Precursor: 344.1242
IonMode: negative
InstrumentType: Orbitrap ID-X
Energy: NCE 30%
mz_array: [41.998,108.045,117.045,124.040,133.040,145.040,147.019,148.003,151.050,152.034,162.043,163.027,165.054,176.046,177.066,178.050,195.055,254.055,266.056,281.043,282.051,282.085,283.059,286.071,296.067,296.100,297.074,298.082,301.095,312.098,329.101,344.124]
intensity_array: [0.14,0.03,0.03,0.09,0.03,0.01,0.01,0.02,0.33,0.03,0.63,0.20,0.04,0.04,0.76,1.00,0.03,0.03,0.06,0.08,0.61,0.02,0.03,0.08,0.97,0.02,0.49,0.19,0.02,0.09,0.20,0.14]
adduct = [M-H]-
neutral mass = 345.1325
precursor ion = C17H18N3O5-
fragments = 296.067 C15H10N3O4-; 178.050 C9H8NO3-; 177.066 C9H9N2O2-; 162.043 C8H6N2O2-; 151.050 C7H7N2O2-
diagnostic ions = 41.998 = cyanate
formula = C17H19N3O5
rdbe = 10
groups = amide, methoxy, benzene ring, pyridine
smiles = c1(OC)cc(OC)c(C=NNC(=O)c2ccc(=O)n(C)c2)cc1OC
